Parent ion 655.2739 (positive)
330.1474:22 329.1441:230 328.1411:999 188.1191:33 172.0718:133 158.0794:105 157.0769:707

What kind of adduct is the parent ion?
[2M+H]+
Monoisotopic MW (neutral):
327.1331
What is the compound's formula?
C16H17N5O3
Canonical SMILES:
CN(Cc1cc(-c2ccccc2)[nH]n1)C(=O)CN1C(=O)CNC1=O
Instrument:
Bruker timsTOF Pro 2
Collision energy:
stepped 20/40/60 eV
CCS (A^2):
238.6
